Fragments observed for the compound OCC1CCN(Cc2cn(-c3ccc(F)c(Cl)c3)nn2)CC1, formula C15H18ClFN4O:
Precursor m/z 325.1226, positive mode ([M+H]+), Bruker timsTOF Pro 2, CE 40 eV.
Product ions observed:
Peak m/z, Height, Ion
110.097, 6, C7H12N+
116.108, 4, C6H14NO+
126.034, 6, 
128.108, 100, C7H14NO+
146.041, 15, 
147.048, 16, 
156.002, 4, 
182.018, 47, 
